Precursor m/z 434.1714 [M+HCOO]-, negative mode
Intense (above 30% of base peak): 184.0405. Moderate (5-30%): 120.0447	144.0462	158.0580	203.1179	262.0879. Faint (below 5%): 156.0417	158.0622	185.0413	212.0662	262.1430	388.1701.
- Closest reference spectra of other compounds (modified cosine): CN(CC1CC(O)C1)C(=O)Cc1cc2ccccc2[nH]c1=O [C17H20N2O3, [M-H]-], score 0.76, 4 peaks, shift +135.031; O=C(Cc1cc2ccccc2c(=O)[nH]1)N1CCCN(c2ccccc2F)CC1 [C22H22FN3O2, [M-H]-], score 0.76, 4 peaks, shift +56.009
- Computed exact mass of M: 389.1739
- Candidate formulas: C23H23N3O3 (-1.9 ppm), C13H30ClFN5O3P (-6.9 ppm), C10H25ClFN9O4 (+7.7 ppm); 89 CHNOPSFCl formulas within 10 ppm
- What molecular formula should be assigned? C23H23N3O3
- Peak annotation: 388.1701 C23H22N3O3-, 203.1179 C12H15N2O-, 184.0405 C11H6NO2-, 144.0462 C9H6NO-, 120.0447 C7H6NO-
- Rings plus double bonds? 14
- SMILES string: O=C(Cn1ccc(=O)c2ccccc21)N1CCCN(C(=O)c2ccccc2)CC1
- Instrument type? Bruker timsTOF Pro 2
- Energy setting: 40 eV
- Collision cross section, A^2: 206.3
